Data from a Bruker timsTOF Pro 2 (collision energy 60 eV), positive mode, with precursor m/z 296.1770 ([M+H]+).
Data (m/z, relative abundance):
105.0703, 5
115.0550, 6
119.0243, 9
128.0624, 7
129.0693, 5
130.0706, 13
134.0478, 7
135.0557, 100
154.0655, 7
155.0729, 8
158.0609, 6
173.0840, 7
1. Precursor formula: C18H22N3O+
2. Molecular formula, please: C18H21N3O
3. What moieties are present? urea, benzene ring, pyridine
4. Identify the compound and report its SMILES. Cc1cc(C)c2c(c1)CCN(C(=O)Nc1ccnc(C)c1)C2
